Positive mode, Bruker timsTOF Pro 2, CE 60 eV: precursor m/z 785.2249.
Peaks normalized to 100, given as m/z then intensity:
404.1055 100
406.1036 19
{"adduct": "[2M+Na]+", "formula": "C19H24ClNO3S", "fragments": "404.1055 C19H24ClNNaO3S+"}
